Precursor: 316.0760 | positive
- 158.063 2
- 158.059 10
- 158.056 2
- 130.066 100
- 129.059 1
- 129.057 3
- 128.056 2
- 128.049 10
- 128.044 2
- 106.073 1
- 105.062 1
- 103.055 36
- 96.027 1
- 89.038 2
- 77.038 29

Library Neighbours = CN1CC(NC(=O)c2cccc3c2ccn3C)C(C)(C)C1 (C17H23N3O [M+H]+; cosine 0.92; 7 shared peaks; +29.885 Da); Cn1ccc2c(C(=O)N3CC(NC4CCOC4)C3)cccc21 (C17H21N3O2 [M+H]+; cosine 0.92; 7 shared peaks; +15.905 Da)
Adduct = [M+H]+
Neutral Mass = 315.0678
Candidate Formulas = C8H19ClN5O2PS (+0.5 ppm), C12H20ClF2NS2 (-2.1 ppm), C15H13N3O3S (+3.1 ppm); 62 CHNOPSFCl formulas within 10 ppm
Formula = C15H13N3O3S
Fragments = 130.066 C9H8N+; 128.049 C9H6N+; 77.038 C6H5+
Smiles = C(=O)(O)c1csc(CNC(=O)c2cccc3c2ccn3C)n1
Instrument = Bruker timsTOF Pro 2
Collision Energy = 60 eV
Ccs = 172.2
